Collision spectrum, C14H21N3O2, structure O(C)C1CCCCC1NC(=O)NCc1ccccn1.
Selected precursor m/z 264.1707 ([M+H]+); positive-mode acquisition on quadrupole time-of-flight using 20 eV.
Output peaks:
DOMINANT: m/z 109.077 [C6H9N2+] 135.056 [C7H7N2O+]
INTERMEDIATE: m/z 92.051 [C6H6N+] 98.097 [C6H12N+] 130.124 [C7H16NO+] 264.172 [C14H22N3O2+]
MINOR: m/z 113.097 [C7H13O+]
Collision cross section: 161.0
